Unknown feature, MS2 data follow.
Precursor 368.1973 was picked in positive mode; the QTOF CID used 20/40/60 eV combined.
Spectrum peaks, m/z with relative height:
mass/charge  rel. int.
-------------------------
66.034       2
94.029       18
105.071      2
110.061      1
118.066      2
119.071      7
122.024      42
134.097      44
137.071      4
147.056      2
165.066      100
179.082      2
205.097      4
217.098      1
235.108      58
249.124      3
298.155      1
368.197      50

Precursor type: [M+H]+
Identify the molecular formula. C21H25N3O3
What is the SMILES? c1cccc(C2CN(C)CCN2C(=O)c2ccnc(OC3CCOC3)c2)c1
